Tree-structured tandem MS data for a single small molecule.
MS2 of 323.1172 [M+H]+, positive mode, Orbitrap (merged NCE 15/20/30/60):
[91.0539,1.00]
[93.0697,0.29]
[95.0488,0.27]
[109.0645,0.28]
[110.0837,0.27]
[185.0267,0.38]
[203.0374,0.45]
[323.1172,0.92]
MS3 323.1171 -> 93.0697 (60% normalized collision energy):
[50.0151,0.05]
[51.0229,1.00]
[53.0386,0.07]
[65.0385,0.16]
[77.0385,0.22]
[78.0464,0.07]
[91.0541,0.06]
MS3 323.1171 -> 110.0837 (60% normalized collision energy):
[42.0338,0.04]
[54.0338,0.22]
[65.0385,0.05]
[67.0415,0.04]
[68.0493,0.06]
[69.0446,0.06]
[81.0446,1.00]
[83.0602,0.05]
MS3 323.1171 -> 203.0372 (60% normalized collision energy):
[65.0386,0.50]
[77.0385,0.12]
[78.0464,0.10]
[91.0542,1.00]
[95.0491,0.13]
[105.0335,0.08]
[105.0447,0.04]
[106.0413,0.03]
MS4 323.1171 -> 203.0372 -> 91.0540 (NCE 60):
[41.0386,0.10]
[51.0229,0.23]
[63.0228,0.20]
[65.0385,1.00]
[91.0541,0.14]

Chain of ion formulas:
C14H19N4O3S+ -(C7H10N4O3S)-> C7H9+
Predicted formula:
C14H18N4O3S
Elucidated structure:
Cc1ccc(OC)c(S(=O)(=O)N2CCC(n3ccnn3)C2)c1
